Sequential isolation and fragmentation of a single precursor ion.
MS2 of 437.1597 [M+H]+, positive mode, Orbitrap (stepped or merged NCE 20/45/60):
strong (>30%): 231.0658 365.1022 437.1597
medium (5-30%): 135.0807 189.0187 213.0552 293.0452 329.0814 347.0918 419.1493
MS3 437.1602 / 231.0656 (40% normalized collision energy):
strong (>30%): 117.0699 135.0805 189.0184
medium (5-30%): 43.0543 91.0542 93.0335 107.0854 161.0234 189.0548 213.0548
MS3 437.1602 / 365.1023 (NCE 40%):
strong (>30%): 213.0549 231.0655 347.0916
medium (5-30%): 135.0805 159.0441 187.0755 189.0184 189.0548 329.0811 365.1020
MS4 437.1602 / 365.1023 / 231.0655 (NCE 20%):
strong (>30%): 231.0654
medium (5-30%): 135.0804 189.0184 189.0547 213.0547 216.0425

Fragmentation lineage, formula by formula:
C25H25O7+, minus C12H14O3 gives C13H11O4+
C25H25O7+, minus C4H8O gives C21H17O6+, minus C8H6O2 gives C13H11O4+
FORMULA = C25H24O7
NP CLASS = Shikimates and Phenylpropanoids > Isoflavonoids > Coumaronochromones
SMILES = CC(C)=CCc1c2c(c(O)c3c1OC1Oc4cc(O)ccc4C1(O)C3=O)C=CC(C)(C)O2
NAME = Erysenegalensein J
